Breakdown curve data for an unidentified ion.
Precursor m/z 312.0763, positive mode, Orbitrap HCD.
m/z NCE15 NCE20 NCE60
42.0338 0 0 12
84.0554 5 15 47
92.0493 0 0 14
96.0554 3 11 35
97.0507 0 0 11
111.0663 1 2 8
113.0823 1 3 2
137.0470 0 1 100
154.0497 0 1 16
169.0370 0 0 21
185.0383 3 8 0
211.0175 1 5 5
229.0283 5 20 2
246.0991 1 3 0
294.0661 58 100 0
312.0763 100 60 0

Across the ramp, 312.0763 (C11H14N5O4S+) is the base peak at the low end and 137.0470 (C7H7NO2+) at the high end.
Adduct: [M+H]+
Fragments: 294.0661 C11H12N5O3S+; 229.0283 C8H9N2O4S+; 137.0470 C7H7NO2+; 97.0507 C3H5N4+; 96.0554 C4H6N3+; 92.0493 C6H6N+; 84.0554 C3H6N3+
Formula: C11H13N5O4S
Smiles: O=S(=O)(NCc1nncn1C)c1cnc(C)c(C(=O)O)c1
